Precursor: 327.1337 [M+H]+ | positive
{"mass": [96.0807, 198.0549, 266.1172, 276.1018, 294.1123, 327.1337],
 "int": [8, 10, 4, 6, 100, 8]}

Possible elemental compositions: C16H20F2N2OS (-0.1 ppm), C18H18N2O4 (-0.7 ppm), C9H20FN6O4P (-1.1 ppm), C15H22ClF3O2 (+1.2 ppm), C11H15FN8O3 (+4.0 ppm); 27 CHNOPSFCl formulas within 5 ppm
Formula: C18H18N2O4
Elemental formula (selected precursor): C18H19N2O4+
Fragment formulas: 294.1123 C18H16NO3+; 276.1018 C18H14NO2+; 266.1172 C17H16NO2+; 198.0549 C12H8NO2+; 96.0807 C6H10N+
Translate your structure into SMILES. O=C(CCCCCN1C(=O)c2cccc3cccc(c23)C1=O)NO
Identify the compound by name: scriptaid
Instrument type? Orbitrap ID-X
Collision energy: NCE 15
